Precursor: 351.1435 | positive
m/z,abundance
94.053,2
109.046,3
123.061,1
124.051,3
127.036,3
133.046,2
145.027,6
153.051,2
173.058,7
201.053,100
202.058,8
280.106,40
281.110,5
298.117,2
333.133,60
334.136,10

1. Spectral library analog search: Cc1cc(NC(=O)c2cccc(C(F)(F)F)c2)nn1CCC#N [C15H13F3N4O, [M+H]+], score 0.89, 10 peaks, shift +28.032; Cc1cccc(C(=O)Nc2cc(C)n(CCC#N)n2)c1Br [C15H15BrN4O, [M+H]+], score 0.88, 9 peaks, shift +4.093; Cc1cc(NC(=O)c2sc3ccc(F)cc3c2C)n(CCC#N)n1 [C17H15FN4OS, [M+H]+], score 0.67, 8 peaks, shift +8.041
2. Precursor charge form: [M+H]+
3. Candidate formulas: C12H23FN6OS2 (+1.0 ppm), C14H18F4N4O2 (-1.0 ppm), C17H17F3N4O (+2.2 ppm), C12H26ClF2N2O3P (+7.0 ppm); 74 CHNOPSFCl formulas within 10 ppm
4. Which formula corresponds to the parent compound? C17H17F3N4O
5. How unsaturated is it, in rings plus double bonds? 10
6. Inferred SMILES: Cc1cc(NC(=O)c2ccc(C(C)C(F)(F)F)cc2)nn1CCC#N
7. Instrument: Bruker timsTOF Pro 2
8. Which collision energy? 40 eV
9. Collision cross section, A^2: 188.1
